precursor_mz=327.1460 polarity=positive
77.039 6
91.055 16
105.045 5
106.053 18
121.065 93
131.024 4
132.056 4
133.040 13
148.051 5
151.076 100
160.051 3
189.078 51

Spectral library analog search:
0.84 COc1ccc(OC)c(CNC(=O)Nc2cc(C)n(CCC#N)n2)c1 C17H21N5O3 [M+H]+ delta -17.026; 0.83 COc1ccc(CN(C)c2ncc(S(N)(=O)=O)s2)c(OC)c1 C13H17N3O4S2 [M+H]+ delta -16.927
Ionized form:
[M+H]+
Neutral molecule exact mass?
326.1379
Formulas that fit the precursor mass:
C14H19FN4O4 (-0.9 ppm), C16H26Cl2F2 (+2.3 ppm), C17H18N4O3 (+2.6 ppm), C14H22ClF3N2O (+4.4 ppm), C12H27ClN4S2 (+6.6 ppm); 45 CHNOPSFCl formulas within 10 ppm
Neutral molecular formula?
C17H18N4O3
Major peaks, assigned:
189.078 C9H9N4O+; 151.076 C9H11O2+; 148.051 C7H6N3O+; 121.065 C8H9O+; 106.053 C6H6N2+; 105.045 C6H5N2+; 91.055 C7H7+; 77.039 C6H5+
Deduced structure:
c1c(OC)ccc(CNc2cc(-c3nc(C)no3)ccn2)c1OC
Which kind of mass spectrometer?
Bruker timsTOF Pro 2
Energy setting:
40 eV
CCS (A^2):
180.3
